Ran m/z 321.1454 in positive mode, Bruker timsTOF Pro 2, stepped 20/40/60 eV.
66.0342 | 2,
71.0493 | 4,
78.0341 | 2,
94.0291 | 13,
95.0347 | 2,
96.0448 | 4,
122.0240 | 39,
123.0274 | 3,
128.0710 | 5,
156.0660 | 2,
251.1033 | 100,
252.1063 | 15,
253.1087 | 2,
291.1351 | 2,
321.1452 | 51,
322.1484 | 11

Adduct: [M+H]+
Formula: C16H20N2O5
Fragments: 251.1033 C12H15N2O4+, 128.0710 C6H10NO2+, 122.0240 C6H4NO2+, 94.0291 C5H4NO+, 71.0493 C4H7O+
Rdbe: 8
Smiles: O=C(c1ccnc(OC2CCOC2)c1)N1CC2COCC(C1)O2
Name: 7-[2-(oxolan-3-yloxy)pyridine-4-carbonyl]-3,9-dioxa-7-azabicyclo[3.3.1]nonane
